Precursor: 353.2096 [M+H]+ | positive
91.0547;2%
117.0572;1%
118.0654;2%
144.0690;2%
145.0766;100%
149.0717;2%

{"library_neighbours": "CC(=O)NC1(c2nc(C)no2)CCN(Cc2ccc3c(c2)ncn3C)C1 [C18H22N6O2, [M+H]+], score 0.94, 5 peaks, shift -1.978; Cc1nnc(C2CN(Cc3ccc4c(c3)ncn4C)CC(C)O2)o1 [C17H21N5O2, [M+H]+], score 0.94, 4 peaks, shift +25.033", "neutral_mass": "352.2012", "candidate_formulas": "C19H24N6O (+3.3 ppm), C11H25F5N6O (+3.8 ppm), C16H28N6OS (-6.3 ppm); 35 CHNOPSFCl formulas within 10 ppm", "formula": "C19H24N6O", "fragments": "145.0766 C9H9N2+", "rdbe": "11", "groups": "lactam; secondary amine; benzene ring; imidazole", "smiles": "CN1C(=O)CC(CNCc2ccc3c(c2)ncn3C)C1c1nccn1C", "instrument": "Bruker timsTOF Pro 2", "collision_energy": "40 eV", "ccs": "181.2"}
